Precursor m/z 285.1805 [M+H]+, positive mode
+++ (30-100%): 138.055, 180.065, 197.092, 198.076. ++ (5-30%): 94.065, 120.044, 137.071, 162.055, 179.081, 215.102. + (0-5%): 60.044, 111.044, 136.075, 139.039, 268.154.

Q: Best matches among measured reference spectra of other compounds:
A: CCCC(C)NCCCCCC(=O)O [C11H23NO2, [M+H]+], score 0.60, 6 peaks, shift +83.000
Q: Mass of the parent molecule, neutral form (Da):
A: 284.1736
Q: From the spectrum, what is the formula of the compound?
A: C14H24N2O4
Q: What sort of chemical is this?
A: Organic acids and derivatives > Carboxylic acids and derivatives > Amino acids, peptides, and analogues
Q: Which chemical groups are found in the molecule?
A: carboxylic acid; amide; primary amine
Q: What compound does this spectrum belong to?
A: Oseltamivir acid
Q: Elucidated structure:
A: CCC(CC)OC1C=C(C(=O)O)CC(N)C1NC(C)=O
Q: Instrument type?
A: Orbitrap ID-X
Q: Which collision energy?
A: NCE 20
